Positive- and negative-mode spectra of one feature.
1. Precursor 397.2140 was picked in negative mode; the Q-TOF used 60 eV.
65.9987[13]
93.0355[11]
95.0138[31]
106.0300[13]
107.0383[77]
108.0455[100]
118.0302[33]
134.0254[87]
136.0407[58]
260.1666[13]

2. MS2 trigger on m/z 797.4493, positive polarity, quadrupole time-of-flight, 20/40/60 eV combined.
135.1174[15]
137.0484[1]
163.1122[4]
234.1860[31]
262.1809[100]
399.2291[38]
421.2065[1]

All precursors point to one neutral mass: 398.2213 from 397.2140 as [M-H]-; 398.2210 from 797.4493 as [2M+H]+.
What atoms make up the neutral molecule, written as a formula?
C23H30N2O4
What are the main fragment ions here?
from the [M-H]- precursor, 136.0407 C7H6NO2-; 134.0254 C7H4NO2-; 118.0302 C7H4NO-; 108.0455 C6H6NO-; 107.0383 C6H5NO-
Which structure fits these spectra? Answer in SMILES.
CC(C)C(NC(=O)C12CC3CC(CC(C3)C1)C2)C(=O)Nc1ccc2c(c1)OCO2
